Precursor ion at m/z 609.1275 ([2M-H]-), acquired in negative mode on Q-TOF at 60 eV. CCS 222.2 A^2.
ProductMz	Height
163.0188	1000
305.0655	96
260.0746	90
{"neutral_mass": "305.0675", "formula": "C13H11F4NO3"}
